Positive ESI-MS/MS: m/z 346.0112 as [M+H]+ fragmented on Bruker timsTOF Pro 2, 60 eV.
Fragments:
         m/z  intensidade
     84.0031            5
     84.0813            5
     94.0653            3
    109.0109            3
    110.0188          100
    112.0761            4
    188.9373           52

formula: C13H16BrNO3S
smiles: CC(C(=O)N1CCC(C(=O)O)CC1)c1ccc(Br)s1
